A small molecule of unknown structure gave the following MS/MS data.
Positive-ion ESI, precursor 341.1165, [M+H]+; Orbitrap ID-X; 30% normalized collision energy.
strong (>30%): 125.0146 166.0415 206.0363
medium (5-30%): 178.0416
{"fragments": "125.0146 C7H6Cl+", "formula": "C18H17ClN4O", "rdbe": "12", "groups": "amide, benzene ring, aryl chloride", "smiles": "c1c(C)cccc1NC(=O)c1nnn(-c2cc(C)ccc2Cl)c1C"}
